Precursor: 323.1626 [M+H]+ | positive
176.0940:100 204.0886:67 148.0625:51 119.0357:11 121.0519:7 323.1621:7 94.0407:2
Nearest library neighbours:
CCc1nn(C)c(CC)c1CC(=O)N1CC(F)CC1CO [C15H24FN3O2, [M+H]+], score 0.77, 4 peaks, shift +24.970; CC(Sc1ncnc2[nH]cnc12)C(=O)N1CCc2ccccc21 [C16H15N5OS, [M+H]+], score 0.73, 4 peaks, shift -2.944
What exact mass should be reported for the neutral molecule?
322.1542
What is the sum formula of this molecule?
C17H18N6O
Major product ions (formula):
204.0886 C9H10N5O+, 176.0940 C8H10N5+, 148.0625 C6H6N5+
What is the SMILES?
CCn1cnc2c(NCC(=O)N3CCc4ccccc43)ncnc21
Instrument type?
Bruker timsTOF Pro 2
Which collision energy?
20/40/60 eV combined
CCS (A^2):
179.8
